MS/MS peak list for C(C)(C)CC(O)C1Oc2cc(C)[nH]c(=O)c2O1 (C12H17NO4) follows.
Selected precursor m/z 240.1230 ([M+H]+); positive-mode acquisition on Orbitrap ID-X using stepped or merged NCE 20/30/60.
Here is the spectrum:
**ABUNDANT, above 30% of base peak** 142.0498 [C6H8NO3+] 240.1233 [C12H18NO4+]
**LESS ABUNDANT, 5-30%** 78.0336 [C5H4N+] 112.0391 [C5H6NO2+] 140.0342 [C6H6NO3+] 43.0178 [C2H3O+] 106.0285 [C6H4NO+]
**LOW ABUNDANCE, below 5%** 141.0421 [C6H7NO3+] 68.0493 81.0696 [C6H9+] 79.0540 [C6H7+]
